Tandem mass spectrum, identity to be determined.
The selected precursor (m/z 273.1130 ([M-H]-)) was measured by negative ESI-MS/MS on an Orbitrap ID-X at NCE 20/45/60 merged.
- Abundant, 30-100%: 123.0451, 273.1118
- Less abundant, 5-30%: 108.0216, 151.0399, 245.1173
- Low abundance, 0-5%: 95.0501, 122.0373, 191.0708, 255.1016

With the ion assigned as [M-H]-, the free molecule has mass 273.1130 + 1.0073 = 274.1203.
12 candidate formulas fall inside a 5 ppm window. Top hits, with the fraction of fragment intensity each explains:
C16H18O4 -0.8 ppm, 100%
C11H19ClN4O2 +2.3 ppm, 100%
C10H19N4O3P +2.9 ppm, 100%
C9H15FN6O3 +4.8 ppm, 100%
Rather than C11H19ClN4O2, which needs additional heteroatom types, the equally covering C16H18O4 is selected (-0.8 ppm, RDBE 8).
Working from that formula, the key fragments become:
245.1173 C15H17O3-, loss of carbon monoxide (CO)
151.0399 C8H7O3-, loss of C8H10O
123.0451 C7H7O2-, loss of C9H10O2
108.0216 C6H4O2-, loss of C10H13O2
Any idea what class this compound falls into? Organooxygen compounds / Carbonyl compounds
Structure: CC1=C(O)C(=O)C23CC(=O)CCC2C=CC(C)C3C1=O (C16H18O4).
